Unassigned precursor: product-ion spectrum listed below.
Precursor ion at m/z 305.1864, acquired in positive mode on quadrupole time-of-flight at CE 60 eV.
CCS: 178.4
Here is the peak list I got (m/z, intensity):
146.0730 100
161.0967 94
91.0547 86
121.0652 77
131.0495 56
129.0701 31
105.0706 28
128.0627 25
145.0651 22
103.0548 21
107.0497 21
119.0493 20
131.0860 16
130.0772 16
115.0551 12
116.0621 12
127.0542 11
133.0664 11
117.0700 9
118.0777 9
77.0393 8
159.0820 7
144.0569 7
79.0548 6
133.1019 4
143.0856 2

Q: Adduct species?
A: [M+H]+
Q: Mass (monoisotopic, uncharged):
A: 304.1787
Q: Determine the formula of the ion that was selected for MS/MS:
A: C17H25N2O3+
Q: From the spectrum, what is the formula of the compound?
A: C17H24N2O3
Q: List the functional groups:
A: amide; benzene ring
Q: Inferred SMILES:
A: CC(NC(=O)COc1cccc2c1CCCC2)C(=O)N(C)C
